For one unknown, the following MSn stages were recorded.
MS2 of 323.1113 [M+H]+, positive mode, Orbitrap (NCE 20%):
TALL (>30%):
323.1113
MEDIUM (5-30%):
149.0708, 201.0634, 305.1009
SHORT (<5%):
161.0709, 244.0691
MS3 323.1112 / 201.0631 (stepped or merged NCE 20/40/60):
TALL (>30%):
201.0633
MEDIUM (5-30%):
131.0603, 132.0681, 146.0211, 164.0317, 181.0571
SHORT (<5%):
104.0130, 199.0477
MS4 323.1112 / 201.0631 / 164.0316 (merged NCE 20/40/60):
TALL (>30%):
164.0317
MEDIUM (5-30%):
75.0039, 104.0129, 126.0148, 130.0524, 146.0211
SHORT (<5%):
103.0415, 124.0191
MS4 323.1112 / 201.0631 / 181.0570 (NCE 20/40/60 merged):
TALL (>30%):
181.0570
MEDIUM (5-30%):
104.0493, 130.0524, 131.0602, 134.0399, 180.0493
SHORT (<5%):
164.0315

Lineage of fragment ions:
C15H14F3N4O+, minus C6H6N2O gives C9H8F3N2+, minus FH4N gives C9H4F2N+
C15H14F3N4O+, minus C6H6N2O gives C9H8F3N2+, minus FH gives C9H7F2N2+
Question: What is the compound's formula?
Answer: C15H13F3N4O
Question: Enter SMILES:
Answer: O=C(NC1CN(c2cc(C(F)(F)F)ccn2)C1)c1ccccn1
